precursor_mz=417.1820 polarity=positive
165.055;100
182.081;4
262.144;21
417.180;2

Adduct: [M+H]+
Neutral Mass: 416.1748
Formula: C22H25FN2O5
Fragments: 262.144 C15H20NO3+, 182.081 C9H12NO3+, 165.055 C9H9O3+
Rdbe: 11
Groups: amide; methoxy; carbamate; benzene ring; aryl fluoride
Smiles: COc1ccc(C(=O)NC2CCCC(OC(=O)Nc3ccc(F)cc3)C2)c(OC)c1
Instrument: Orbitrap ID-X
Collision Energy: NCE 20
